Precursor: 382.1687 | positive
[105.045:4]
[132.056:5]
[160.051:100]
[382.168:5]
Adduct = [M+H]+
Neutral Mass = 381.1601
Formula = C20H20FN5O2
Name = 1-(3-fluoro-4-methylbenzoyl)-4-{5-methylpyrazolo[1,5-a]pyrimidine-3-carbonyl}piperazine
Smiles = Cc1ccn2ncc(C(=O)N3CCN(C(=O)c4ccc(C)c(F)c4)CC3)c2n1
Instrument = Bruker timsTOF Pro 2
Collision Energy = 20/40/60 eV combined
Ccs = 193.9
